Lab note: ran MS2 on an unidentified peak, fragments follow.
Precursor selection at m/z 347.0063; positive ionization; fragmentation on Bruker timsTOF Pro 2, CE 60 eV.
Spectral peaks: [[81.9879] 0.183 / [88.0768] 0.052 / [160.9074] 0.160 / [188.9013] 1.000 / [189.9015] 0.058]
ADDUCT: [M+H]+
FORMULA: C12H15BrN2O3S
SMILES: c1sc(Br)cc1C(=O)NCCC(=O)N1CCOCC1
